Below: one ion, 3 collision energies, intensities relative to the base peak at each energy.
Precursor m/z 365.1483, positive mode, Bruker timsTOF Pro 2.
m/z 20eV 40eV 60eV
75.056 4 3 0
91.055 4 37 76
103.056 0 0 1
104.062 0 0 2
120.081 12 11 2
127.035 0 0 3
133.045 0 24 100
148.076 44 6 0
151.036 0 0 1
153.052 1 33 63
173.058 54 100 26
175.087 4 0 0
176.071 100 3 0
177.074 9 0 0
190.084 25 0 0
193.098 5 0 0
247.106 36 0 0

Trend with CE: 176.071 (C10H10NO2+) dominant early, 133.045 (C9H6F+) dominant late.
Question: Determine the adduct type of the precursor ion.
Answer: [M+H]+
Question: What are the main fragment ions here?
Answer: 247.106 C11H14F3N2O+; 190.084 C9H11F3N+; 176.071 C10H10NO2+; 173.058 C9H8F3+; 133.045 C9H6F+; 120.081 C8H10N+; 91.055 C7H7+
Question: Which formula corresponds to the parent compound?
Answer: C19H19F3N2O2
Question: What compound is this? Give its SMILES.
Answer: c1c(C(C)NC(=O)CNC(=O)Cc2ccccc2)cccc1C(F)(F)F
